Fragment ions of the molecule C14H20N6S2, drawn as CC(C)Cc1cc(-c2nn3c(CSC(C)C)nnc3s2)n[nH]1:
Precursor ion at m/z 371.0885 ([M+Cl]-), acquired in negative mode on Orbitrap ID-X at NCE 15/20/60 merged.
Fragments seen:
ProductMz;I
335.112;1.000
260.083;0.087
162.090;0.122
148.087;0.711
119.036;0.033
105.032;0.136
57.975;0.088
